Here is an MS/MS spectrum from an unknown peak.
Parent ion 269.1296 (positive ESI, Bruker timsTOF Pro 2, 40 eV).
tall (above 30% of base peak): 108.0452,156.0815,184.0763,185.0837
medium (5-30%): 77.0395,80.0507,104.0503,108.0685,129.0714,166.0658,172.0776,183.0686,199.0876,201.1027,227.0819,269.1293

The [M+H]+ assignment implies a neutral mass of 269.1296 - 1.0073 = 268.1223 Da.
19 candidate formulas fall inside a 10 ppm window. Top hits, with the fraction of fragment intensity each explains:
C16H16N2O2 +4.3 ppm, 100%
C8H20N4O4S +6.7 ppm, 72%
C11H17ClN6 +7.5 ppm, 76%
The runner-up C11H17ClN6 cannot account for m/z 166.0658, which C16H16N2O2 explains as C12H8N+.
Highest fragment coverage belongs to C16H16N2O2, which deviates by +4.3 ppm and has RDBE 10.
Key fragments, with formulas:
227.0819 C13H11N2O2+, loss of C3H6
201.1027 C12H13N2O+, loss of C4H4O
199.0876 C12H11N2O+, loss of C4H6O
185.0837 C12H11NO+, loss of C4H6NO
184.0763 C12H10NO+, loss of C4H7NO
156.0815 C11H10N+, loss of C5H7NO2
108.0685 C6H8N2+, loss of C10H9O2
108.0452 C6H6NO+, loss of C10H11NO
80.0507 C5H6N+, loss of C11H11NO2
For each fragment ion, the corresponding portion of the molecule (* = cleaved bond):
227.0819 *C(=O)NCc1ccc(Oc2ccccc2)nc1
201.1027 *NCc1ccc(Oc2ccccc2)nc1
199.0876 *NCc1ccc(Oc2ccccc2)nc1
185.0837 *Cc1ccc(Oc2ccccc2)nc1
Our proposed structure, O=C(NCc1ccc(Oc2ccccc2)nc1)C1CC1, matches the formula C16H16N2O2.
